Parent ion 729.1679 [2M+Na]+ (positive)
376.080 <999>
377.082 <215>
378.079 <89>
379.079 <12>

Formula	C17H17F2NO3S
Instrument	Bruker timsTOF Pro 2
Collision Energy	stepped 20/40/60 eV
Ccs	254.8
